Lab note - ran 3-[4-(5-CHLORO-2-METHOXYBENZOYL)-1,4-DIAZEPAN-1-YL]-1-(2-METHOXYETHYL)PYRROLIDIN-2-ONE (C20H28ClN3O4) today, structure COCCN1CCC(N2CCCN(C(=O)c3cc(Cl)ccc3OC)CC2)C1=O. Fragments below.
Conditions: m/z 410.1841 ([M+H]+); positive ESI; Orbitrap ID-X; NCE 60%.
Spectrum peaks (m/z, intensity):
high (> 30 %): 169.005 [C8H6ClO2+]
mid (5–30 %): 88.076 [C4H10NO+],238.063 [C12H13ClNO2+]
low (≤ 5 %): 226.063 [C11H13ClNO2+],139.006,58.065 [C3H8N+],125.987 [C6H3ClO+]
